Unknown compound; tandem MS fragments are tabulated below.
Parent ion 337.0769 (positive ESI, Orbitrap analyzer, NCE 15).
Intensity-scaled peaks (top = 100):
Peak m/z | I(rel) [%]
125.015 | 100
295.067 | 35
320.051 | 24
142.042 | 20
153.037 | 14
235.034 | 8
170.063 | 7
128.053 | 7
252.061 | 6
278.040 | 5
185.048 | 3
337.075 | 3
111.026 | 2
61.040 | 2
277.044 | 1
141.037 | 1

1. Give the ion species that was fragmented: [M+H]+
2. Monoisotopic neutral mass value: 336.0699
3. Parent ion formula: C16H18ClN2O2S+
4. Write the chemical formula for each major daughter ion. 320.051 C16H15ClNO2S+, 295.067 C14H16ClN2OS+, 153.037 C8H9OS+, 142.042 C7H9ClN+, 125.015 C7H6Cl+
5. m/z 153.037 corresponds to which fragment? C8H9OS+
6. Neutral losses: H3N (ammonia) to 320.051
7. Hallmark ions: 125.015 = chlorobenzyl
8. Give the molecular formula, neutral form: C16H17ClN2O2S
9. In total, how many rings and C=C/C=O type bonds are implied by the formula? 9
10. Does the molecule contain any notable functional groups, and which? ketone; urea; benzene ring; thiophene; aryl chloride
11. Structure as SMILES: CC(=O)c1ccc(CCNC(=O)NCc2ccc(Cl)cc2)s1
